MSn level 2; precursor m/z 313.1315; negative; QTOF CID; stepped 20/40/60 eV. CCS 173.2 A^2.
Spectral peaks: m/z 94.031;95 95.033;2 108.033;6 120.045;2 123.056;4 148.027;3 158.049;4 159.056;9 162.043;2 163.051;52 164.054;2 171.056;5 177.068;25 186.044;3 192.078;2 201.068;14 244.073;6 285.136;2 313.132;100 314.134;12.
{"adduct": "[M-H]-", "neutral_mass": "314.1379", "formula": "C16H18N4O3", "rdbe": "10", "groups": "amide; methoxy; pyridine; piperazine", "smiles": "COc1cncc(N2CCN(C(=O)c3cccc(=O)[nH]3)CC2)c1", "name": "6-[4-(5-methoxypyridin-3-yl)piperazine-1-carbonyl]-1,2-dihydropyridin-2-one"}
